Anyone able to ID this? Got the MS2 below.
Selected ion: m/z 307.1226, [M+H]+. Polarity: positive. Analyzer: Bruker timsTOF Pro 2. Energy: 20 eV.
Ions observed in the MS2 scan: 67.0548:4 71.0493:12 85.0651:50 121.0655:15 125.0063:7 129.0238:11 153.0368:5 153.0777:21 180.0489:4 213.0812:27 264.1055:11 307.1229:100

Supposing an [M+H]+ ion, M works out to 307.1226 - 1.0073 = 306.1153 Da.
Of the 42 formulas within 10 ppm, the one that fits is C14H18N4O2S (+0.9 ppm, RDBE 8).
Main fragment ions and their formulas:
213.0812 C8H13N4OS+, loss of C6H6O
153.0777 C6H9N4O+, loss of C8H10OS
153.0368 C8H9OS+, loss of C6H10N4O
129.0238 C3H5N4S+, loss of C11H14O2
121.0655 C8H9O+, loss of C6H10N4OS
85.0651 C5H9O+, loss of C9H10N4OS
71.0493 C4H7O+, loss of C10H12N4OS
67.0548 C5H7+, loss of C9H12N4O2S
Which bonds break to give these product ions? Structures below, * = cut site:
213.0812 *CCSc1nnnn1CC1CCCO1
153.0777 *c1nnnn1CC1CCCO1
153.0368 *SCCOc1ccccc1
121.0655 *CCOc1ccccc1
Conclusion: 1-[(oxolan-2-yl)methyl]-5-[(2-phenoxyethyl)sulfanyl]-1H-1,2,3,4-tetrazole, C14H18N4O2S, c1ccc(OCCSc2nnnn2CC2CCCO2)cc1.
